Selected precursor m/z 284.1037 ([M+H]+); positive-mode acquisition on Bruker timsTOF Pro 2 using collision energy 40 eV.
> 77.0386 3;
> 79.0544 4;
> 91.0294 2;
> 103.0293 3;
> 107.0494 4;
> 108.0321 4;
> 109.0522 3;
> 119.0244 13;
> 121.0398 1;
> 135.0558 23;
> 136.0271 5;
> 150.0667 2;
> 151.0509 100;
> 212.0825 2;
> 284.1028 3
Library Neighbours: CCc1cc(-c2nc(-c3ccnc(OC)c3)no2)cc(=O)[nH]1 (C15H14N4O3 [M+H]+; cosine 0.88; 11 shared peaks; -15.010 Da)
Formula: C15H13N3O3
Fragments: 135.0558 C7H7N2O+, 108.0321 C5H4N2O+, 107.0494 C7H7O+, 79.0544 C6H7+, 77.0386 C6H5+
Smiles: COc1cc(-c2noc(C3CC3c3ccco3)n2)ccn1
Name: 4-{5-[2-(furan-2-yl)cyclopropyl]-1,2,4-oxadiazol-3-yl}-2-methoxypyridine
